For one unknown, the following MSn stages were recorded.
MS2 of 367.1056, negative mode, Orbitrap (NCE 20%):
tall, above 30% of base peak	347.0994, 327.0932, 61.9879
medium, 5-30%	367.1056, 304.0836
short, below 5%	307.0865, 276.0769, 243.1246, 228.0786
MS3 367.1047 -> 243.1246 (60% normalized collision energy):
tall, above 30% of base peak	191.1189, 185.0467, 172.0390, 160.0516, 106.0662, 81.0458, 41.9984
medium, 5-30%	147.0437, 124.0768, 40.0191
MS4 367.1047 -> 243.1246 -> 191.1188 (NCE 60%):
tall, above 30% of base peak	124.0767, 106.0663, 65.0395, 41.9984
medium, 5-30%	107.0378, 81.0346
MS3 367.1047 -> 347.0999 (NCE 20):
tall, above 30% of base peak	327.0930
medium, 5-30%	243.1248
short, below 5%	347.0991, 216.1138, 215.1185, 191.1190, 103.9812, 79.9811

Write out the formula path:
C13H18F3N4O3S- -(FH)-> C13H17F2N4O3S-
Q: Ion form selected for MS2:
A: [M-H]-
Q: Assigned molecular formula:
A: C13H19F3N4O3S
Q: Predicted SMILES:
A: Cc1nn(CC(F)(F)F)cc1C(=O)N1CCCC(CS(N)(=O)=O)C1
